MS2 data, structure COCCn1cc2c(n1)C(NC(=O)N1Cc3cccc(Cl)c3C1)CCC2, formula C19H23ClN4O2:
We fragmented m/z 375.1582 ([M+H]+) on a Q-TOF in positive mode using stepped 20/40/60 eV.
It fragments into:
94.0658 23
121.0769 92 C7H9N2+
147.0925 117 C9H11N2+
154.0426 30 C8H9ClN+
179.1190 999
375.1592 48 C19H24ClN4O2+
